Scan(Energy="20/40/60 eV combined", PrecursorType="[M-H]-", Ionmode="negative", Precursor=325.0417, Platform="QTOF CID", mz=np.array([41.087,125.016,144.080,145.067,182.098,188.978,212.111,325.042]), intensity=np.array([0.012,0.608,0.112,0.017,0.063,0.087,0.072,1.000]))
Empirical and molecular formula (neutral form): C14H15ClN2O3S
Best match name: 1-(2-chlorophenyl)-N-[(2-methoxypyridin-4-yl)methyl]methanesulfonamide
Any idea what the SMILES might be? COc1cc(CNS(=O)(=O)Cc2ccccc2Cl)ccn1
